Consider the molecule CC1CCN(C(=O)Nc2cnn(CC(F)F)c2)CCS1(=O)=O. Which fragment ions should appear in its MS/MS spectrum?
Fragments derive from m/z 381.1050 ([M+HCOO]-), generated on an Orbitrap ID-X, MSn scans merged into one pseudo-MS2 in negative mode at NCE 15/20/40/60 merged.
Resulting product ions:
abundant (above 30% of base peak): 63.9622	162.0590	335.0991. less abundant (5-30%): 64.9699. low abundance (below 5%): 90.9853.
